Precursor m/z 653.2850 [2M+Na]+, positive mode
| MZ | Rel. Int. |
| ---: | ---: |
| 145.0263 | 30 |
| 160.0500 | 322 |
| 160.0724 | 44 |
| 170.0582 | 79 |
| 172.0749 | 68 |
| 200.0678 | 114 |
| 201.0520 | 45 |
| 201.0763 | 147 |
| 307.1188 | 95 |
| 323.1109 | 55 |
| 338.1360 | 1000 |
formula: C18H21NO4
fragments: 338.1360 C18H21NNaO4+, 201.0520 C10H10NaO3+, 200.0678 C10H11NNaO2+, 170.0582 C9H9NNaO+, 160.0724 C8H11NNaO+, 160.0500 C8H9NaO2+
name: 2-(2-methoxy-4-methylphenoxy)-N-[(2-methoxyphenyl)methyl]acetamide
smiles: COc1ccccc1CNC(=O)COc1ccc(C)cc1OC
instrument: Bruker timsTOF Pro 2
collision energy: 60 eV
ccs: 259.7
